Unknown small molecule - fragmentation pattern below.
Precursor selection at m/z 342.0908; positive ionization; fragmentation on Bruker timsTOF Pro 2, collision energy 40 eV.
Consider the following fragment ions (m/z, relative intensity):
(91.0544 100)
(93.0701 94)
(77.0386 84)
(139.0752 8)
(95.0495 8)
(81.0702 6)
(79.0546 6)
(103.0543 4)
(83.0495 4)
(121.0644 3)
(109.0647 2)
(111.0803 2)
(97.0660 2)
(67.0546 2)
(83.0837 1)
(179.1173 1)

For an [M+H]+ ion, the uncharged species has mass 342.0908 - 1.0073 = 341.0835 Da.
Mass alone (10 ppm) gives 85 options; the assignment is C16H17ClFNO4, error +1.5 ppm, RDBE 8.
Given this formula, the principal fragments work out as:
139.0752 C8H11O2+, loss of C8H7ClFNO2
95.0495 C6H7O+, loss of C10H11ClFNO3
93.0701 C7H9+, loss of C9H9ClFNO4
91.0544 C7H7+, loss of C9H11ClFNO4; benzyl/tropylium
77.0386 C6H5+, loss of C10H13ClFNO4; phenyl
These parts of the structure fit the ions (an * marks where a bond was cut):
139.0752 *C(=O)C1CC12CCOCC2
Conclusion: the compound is O=C(O)C(NC(=O)C1CC12CCOCC2)c1ccc(Cl)c(F)c1, formula C16H17ClFNO4.
Isomeric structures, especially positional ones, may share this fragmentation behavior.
